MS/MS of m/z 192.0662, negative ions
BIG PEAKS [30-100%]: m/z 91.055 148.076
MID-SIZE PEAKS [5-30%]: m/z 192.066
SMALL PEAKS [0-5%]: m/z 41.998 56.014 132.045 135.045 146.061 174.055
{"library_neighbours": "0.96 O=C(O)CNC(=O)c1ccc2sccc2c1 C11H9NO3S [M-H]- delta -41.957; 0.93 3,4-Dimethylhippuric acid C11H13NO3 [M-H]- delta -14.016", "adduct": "[M-H]-", "candidate_formulas": "C8H13F2NS (-1.0 ppm), C10H11NO3 (-2.2 ppm), C5H12ClN5O (+2.3 ppm)", "formula": "C10H11NO3", "fragments": "148.076 C9H10NO-, 146.061 C9H8NO-, 91.055 C7H7-", "class": "Benzenoids > Benzene and substituted derivatives > Benzoic acids and derivatives", "name": "2-Methylhippuric acid", "smiles": "Cc1ccccc1C(=O)NCC(=O)O", "instrument": "Orbitrap ID-X", "collision_energy": "30% (normalized)"}
